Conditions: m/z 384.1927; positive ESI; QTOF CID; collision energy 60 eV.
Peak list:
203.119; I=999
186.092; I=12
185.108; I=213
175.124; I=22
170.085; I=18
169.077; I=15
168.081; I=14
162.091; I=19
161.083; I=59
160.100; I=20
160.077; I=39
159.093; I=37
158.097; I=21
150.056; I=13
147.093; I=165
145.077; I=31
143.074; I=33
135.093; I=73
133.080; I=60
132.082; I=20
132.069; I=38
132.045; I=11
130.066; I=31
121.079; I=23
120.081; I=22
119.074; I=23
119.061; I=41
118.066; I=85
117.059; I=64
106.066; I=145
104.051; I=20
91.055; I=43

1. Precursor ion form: [M+H]+
2. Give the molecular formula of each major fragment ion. 203.119 C12H15N2O+, 185.108 C12H13N2+, 147.093 C9H11N2+, 118.066 C8H8N+, 106.066 C7H8N+
3. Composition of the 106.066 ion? C7H8N+
4. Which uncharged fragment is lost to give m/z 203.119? C9H11NO3
5. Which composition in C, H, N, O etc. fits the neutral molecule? C21H25N3O4
6. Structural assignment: COc1ccc(OC)c(NC(=O)C(C)Nc2cccc(N3CCCC3=O)c2)c1
